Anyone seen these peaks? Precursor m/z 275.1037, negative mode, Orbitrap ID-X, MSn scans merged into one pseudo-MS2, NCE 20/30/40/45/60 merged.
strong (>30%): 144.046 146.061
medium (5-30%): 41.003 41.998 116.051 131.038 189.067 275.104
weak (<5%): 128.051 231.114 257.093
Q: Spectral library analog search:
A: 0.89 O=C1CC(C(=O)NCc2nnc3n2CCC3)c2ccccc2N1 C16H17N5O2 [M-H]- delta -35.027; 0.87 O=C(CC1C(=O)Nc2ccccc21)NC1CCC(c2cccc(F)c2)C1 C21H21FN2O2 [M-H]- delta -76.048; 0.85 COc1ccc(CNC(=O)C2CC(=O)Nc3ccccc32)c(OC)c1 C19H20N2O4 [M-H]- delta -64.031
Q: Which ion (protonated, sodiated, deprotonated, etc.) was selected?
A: [M-H]-
Q: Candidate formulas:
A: C14H16N2O4 (-0.1 ppm), C9H19F3N2O2S (-3.5 ppm), C7H13F5N6 (-4.4 ppm); 14 CHNOPSFCl formulas within 5 ppm
Q: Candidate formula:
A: C14H16N2O4
Q: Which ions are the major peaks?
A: 146.061 C9H8NO-, 144.046 C9H6NO-, 116.051 C8H6N-
Q: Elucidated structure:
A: O=C(O)CCCNC(=O)c1ccc2c(c1)CCC(=O)N2
